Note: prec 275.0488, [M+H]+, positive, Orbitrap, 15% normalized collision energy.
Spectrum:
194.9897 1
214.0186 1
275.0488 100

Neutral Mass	274.0412
Candidate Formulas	C13H10N2O3S (+1.1 ppm), C7H16Cl2N4OS (-2.4 ppm), C10H14ClF3OS (+3.4 ppm), C16H6F4 (+3.5 ppm); 24 CHNOPSFCl formulas within 5 ppm
Formula	C13H10N2O3S
Rdbe	10
